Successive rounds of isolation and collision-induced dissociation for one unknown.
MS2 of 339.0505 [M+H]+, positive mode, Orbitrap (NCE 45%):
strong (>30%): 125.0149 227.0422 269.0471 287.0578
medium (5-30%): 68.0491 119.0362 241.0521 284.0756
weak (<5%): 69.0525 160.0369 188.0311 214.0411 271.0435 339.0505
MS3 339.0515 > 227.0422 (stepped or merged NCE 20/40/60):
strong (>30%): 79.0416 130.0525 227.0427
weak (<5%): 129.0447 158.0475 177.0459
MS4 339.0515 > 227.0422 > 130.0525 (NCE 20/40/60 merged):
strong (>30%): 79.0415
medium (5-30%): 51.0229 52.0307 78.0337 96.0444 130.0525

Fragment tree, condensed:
C16H11ClF3N2O+ -(C6H5Cl)-> C10H6F3N2O+ -(C2F3O)-> C8H6N2+
{"formula": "C16H10ClF3N2O", "name": "1-[3-(4-chlorobenzyl)imidazo[1,5-a]pyridin-1-yl]-2,2,2-trifluoroethanone", "smiles": "O=C(c1nc(Cc2ccc(Cl)cc2)n2ccccc12)C(F)(F)F"}
